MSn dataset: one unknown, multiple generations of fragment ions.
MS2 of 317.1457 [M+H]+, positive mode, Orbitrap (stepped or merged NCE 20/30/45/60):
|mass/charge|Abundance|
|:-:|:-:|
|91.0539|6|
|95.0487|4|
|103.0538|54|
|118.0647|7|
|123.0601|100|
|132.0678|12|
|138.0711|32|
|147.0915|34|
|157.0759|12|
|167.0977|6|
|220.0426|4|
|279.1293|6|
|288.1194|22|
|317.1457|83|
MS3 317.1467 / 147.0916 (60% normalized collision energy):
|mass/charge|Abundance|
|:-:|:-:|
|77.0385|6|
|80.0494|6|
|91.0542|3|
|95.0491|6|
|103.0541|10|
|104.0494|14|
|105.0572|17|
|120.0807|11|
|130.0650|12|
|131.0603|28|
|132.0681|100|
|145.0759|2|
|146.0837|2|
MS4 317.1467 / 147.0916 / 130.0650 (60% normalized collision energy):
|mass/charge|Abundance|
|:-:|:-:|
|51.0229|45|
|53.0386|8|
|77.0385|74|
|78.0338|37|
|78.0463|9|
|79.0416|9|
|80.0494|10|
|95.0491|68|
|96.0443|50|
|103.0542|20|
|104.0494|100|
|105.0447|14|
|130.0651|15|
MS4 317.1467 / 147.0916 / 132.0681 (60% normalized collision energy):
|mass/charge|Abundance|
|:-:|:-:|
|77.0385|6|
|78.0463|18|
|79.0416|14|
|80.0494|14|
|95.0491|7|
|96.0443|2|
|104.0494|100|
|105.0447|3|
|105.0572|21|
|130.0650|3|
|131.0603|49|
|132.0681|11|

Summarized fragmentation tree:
C18H19F2N2O+, minus C9H8F2O gives C9H11N2+, minus H3N gives C9H8N+
C18H19F2N2O+, minus C9H8F2O gives C9H11N2+, minus CH3 gives C8H8N2+
1. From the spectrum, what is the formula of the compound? C18H18F2N2O
2. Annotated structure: CC(C(=O)Nc1ccc2c(c1F)CCNC2)c1ccccc1F
